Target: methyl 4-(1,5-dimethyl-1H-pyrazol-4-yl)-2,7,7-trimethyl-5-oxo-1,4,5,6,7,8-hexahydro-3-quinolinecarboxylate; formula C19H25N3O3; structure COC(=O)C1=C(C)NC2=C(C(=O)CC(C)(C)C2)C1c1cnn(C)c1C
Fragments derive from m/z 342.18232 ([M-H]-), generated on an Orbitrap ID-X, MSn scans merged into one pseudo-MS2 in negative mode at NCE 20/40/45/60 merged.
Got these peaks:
95.06118	69	C5H7N2-
104.05066	45	C7H6N-
105.05844	68	C7H7N-
149.04814	42	C8H7NO2-
164.07163	72	C9H10NO2-
169.08966	79	C12H11N-
170.06115	139	C11H8NO-
170.09750	62	C12H12N-
171.06892	112	C11H9NO-
172.07675	239	C11H10NO-
186.09230	549	C12H12NO-
187.10019	288	C12H13NO-
188.10795	356	C12H14NO-
213.07944	75	C13H11NO2-
214.08723	43	C13H12NO2-
228.10282	151	C14H14NO2-
230.08211	90	C13H12NO3-
246.11311	419	C14H16NO3-
310.15591	181	C18H20N3O2-
342.18210	999	C19H24N3O3-
